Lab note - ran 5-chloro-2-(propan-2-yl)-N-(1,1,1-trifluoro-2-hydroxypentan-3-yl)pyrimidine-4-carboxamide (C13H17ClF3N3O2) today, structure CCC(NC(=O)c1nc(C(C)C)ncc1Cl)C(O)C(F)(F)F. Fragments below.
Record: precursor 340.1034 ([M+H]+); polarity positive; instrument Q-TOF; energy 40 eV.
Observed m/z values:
Big peaks (> 30 %): 112.990 [C4H2ClN2+] 155.038 [C7H8ClN2+] 182.048 [C8H9ClN3+]
Mid-size peaks (5–30 %): 85.980 103.036 [C5H5F2+] 123.042 [C5H6F3+] 157.054 183.021 211.053 322.094 [C13H16ClF3N3O+]
Small peaks (≤ 5 %): 77.020 83.030 [C2H5F2O+] 98.022 [C2H3F3N+] 142.030 [C6H5FNO2+] 173.048 183.032 [C8H8ClN2O+] 200.059 [C8H11ClN3O+]
CCS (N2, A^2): 170.1
